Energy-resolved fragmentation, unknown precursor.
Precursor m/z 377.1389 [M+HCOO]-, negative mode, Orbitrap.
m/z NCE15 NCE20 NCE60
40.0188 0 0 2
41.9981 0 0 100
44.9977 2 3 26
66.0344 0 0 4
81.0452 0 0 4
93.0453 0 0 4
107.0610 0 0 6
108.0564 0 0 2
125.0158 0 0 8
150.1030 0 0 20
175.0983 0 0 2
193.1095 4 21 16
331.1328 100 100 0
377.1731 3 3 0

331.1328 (C17H20ClN4O-) rules the low-energy spectrum, and 41.9981 (CNO-) rules the high-energy one.
- Give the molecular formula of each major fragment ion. 331.1328 C17H20ClN4O-, 193.1095 C9H13N4O-, 150.1030 C8H12N3-, 41.9981 CNO-
- Which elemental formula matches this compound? C17H21ClN4O
- Any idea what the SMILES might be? CN1CCCC1c1cc(C(=O)NCCc2ccc(Cl)cc2)n[nH]1
